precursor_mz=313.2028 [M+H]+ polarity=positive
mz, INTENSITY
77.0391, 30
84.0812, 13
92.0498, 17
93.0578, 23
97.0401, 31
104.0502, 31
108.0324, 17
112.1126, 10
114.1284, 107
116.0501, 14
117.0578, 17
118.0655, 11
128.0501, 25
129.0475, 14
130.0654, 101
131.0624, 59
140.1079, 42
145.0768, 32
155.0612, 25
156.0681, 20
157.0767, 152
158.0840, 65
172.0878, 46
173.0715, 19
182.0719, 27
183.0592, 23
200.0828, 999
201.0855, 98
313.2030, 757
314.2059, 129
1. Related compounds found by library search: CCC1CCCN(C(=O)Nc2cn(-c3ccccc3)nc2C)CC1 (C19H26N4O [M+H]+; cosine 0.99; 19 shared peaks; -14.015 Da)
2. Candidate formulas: C18H24N4O (+1.6 ppm), C18H32S2 (+3.1 ppm), C10H28N6O3S (+3.7 ppm), C17H29ClN2O (-4.2 ppm), C15H28N4OS (-9.2 ppm); 20 CHNOPSFCl formulas within 10 ppm
3. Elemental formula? C18H24N4O
4. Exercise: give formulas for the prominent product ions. 200.0828 C11H10N3O+; 172.0878 C10H10N3+; 158.0840 C10H10N2+; 157.0767 C10H9N2+; 145.0768 C9H9N2+; 140.1079 C8H14NO+; 114.1284 C7H16N+; 97.0401 C4H5N2O+
5. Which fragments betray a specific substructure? 77.0391 = phenyl
6. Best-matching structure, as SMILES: c1cccc(-n2cc(NC(=O)N3CCCCC(C)C3)c(C)n2)c1
7. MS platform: Bruker timsTOF Pro 2
8. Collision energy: 20/40/60 eV combined
9. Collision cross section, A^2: 183.8
